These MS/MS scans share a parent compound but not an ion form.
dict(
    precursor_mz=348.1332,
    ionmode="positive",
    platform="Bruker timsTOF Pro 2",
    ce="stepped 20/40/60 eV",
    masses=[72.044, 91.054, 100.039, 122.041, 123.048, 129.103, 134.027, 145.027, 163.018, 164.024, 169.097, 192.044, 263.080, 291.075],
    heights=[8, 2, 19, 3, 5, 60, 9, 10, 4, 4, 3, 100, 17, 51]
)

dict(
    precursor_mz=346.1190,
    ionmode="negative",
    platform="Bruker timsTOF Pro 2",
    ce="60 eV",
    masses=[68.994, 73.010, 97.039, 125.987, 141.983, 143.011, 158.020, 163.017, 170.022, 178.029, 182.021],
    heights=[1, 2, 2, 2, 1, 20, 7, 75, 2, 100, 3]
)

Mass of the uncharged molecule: 347.1259 from 348.1332 as [M+H]+; 347.1263 from 346.1190 as [M-H]-.
{"formula": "C15H17F4N3O2", "fragments": "from the [M-H]- precursor, 182.021 C9H3F3N-, 178.029 C7H4F4N-, 163.017 C7H3F4-, 158.020 C7H3F3N-, 143.011 C7H2F3-", "smiles": "CN(CC(=O)NC1CC1)C(=O)CNc1ccc(F)c(C(F)(F)F)c1"}
